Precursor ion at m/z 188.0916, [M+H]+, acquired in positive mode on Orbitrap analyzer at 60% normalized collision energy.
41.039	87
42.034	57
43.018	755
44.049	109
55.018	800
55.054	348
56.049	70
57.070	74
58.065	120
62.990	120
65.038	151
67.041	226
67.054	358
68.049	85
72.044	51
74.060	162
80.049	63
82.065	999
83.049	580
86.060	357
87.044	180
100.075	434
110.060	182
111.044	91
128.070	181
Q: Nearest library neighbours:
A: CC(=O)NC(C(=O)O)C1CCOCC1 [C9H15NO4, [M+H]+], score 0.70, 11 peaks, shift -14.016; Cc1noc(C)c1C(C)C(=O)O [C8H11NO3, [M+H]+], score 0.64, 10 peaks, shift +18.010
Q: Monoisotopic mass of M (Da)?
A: 187.0845
Q: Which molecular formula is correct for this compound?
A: C8H13NO4
Q: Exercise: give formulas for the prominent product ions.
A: 82.065 C5H8N+, 55.018 C3H3O+, 43.018 C2H3O+
Q: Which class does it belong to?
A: Medium-chain keto acids and derivatives
Q: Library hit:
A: Alaremycin 2
Q: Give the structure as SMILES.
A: CC(=O)NC(C)C(=O)CCC(=O)O
